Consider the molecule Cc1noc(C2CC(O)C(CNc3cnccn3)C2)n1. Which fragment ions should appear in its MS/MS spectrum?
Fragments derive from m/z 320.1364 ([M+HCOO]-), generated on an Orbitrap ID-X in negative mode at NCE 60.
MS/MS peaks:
(41.9981 10); (44.9977 100); (94.0405 63)
